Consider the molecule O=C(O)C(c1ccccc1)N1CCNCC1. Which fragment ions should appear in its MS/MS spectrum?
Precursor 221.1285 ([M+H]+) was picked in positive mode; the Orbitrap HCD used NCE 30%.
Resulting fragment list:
44.049   0.08
56.049   0.04
57.057   0.04
79.054   0.08
85.076   0.57
86.084   0.37
87.092   0.81
91.054   0.07
107.049   0.24
135.044   0.62
175.123   1.00
221.128   0.26
